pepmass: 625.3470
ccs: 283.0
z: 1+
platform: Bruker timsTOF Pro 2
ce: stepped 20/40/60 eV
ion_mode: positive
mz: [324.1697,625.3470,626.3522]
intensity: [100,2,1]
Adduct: [2M+Na]+
Formula: C17H23N3O2
